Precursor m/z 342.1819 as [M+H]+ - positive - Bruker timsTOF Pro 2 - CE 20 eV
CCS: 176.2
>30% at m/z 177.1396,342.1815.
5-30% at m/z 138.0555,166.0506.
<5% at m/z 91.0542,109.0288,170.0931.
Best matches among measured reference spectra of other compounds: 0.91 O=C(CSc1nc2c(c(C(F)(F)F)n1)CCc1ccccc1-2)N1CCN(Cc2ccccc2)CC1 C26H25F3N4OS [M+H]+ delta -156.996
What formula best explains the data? C19H23N3O3
Assign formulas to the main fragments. 177.1396 C11H17N2+, 166.0506 C8H8NO3+, 138.0555 C7H8NO2+, 109.0288 C6H5O2+
What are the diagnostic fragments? 91.0542 = benzyl/tropylium
List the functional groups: amide, tertiary amine, benzene ring, piperazine, furan
Name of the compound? N-[2-(4-benzylpiperazin-1-yl)-2-oxoethyl]-3-methylfuran-2-carboxamide
Enter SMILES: c1(CN2CCN(C(=O)CNC(=O)c3occc3C)CC2)ccccc1
